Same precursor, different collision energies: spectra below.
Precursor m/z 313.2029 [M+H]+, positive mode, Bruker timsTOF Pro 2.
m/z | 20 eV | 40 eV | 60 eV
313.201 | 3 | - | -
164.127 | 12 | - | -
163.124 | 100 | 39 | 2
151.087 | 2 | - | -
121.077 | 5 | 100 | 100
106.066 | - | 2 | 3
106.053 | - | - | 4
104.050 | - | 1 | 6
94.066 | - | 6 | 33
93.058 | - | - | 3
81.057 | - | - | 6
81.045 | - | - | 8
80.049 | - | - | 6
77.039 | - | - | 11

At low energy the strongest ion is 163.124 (C10H15N2+), but at high energy 121.077 (C7H9N2+) outgrows it.
Question: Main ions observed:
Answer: 163.124 C10H15N2+, 121.077 C7H9N2+, 94.066 C6H8N+, 77.039 C6H5+
Question: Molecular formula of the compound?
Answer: C18H24N4O
Question: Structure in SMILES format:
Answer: Cc1cnc(C(=O)NC2CCCc3cn(C(C)C)nc32)cc1C
